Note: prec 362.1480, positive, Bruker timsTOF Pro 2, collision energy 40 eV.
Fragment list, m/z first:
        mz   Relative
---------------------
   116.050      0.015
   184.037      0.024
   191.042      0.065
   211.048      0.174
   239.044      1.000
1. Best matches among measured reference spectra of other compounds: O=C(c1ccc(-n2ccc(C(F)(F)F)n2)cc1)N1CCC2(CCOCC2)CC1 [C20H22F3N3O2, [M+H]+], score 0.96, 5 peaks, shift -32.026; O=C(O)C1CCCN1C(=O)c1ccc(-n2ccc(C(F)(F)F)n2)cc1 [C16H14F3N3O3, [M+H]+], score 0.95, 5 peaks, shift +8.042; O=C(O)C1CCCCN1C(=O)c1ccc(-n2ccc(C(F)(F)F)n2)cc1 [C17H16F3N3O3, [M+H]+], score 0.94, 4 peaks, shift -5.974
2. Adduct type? [M+H-H2O]+
3. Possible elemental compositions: C19H20F3N3O2 (+1.4 ppm), C13H25N5O6S (-3.3 ppm), C18H26N3O2PS (+7.8 ppm); 93 CHNOPSFCl formulas within 10 ppm
4. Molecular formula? C19H20F3N3O2
5. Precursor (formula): C19H19F3N3O+
6. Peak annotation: 239.044 C11H6F3N2O+, 211.048 C10H6F3N2+
7. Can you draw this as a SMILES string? O=C(c1ccc(-n2ccc(C(F)(F)F)n2)cc1)N1CCCC(O)(C2CC2)C1
